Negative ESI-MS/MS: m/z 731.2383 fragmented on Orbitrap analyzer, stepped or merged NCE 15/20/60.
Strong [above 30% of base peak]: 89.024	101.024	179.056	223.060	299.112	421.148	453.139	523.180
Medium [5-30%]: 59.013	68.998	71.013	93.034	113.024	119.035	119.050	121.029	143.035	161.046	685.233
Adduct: [M+HCOO]-
Formula: C31H42O17
Np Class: Terpenoids / Monoterpenoids
Name: Nuezhenide
Smiles: CC=C1C(OC2OC(CO)C(O)C(O)C2O)OC=C(C(=O)OC)C1CC(=O)OCC1OC(OCCc2ccc(O)cc2)C(O)C(O)C1O
